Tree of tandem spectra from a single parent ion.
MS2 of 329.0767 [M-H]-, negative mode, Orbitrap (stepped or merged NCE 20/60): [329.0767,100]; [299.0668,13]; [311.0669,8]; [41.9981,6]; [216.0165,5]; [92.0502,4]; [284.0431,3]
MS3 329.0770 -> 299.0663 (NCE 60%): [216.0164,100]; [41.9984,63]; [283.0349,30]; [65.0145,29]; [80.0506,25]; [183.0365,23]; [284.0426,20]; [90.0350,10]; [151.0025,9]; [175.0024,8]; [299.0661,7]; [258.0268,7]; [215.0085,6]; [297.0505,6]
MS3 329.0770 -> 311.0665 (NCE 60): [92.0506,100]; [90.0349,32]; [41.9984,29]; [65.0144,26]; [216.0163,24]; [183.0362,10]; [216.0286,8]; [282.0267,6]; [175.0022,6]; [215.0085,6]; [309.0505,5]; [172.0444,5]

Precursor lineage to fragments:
C17H14FN2O2S- -(CH2O)-> C16H12FN2OS-
C17H14FN2O2S- -(H2O)-> C17H12FN2OS-
Molecular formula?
C17H15FN2O2S
Molecular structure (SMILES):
O=c1[nH]c(C2CCOCC2)nc2cc(-c3ccc(F)cc3)sc12
